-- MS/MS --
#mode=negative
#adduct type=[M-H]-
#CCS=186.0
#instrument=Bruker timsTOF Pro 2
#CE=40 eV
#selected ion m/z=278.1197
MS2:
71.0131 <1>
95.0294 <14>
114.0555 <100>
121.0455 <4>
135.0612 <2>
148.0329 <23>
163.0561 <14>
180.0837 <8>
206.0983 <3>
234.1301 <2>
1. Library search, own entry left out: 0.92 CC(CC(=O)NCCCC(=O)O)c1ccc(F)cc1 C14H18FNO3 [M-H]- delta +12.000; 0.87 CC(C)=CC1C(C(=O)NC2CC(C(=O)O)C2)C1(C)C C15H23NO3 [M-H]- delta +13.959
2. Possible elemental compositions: C15H18FNO3 (-0.3 ppm), C13H20F3NS (+0.4 ppm), C13H17F4NO (+8.4 ppm), C13H15F2N5 (-9.2 ppm), C11H14FN7O (+9.3 ppm); 18 CHNOPSFCl formulas within 10 ppm
3. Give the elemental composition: C15H18FNO3
4. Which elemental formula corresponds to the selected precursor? C15H17FNO3-
5. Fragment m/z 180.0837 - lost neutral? C5H6O2
6. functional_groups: carboxylic acid, amide, benzene ring, aryl fluoride
7. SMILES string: CC(CC(=O)NC1CC(C(=O)O)C1)c1ccc(F)cc1
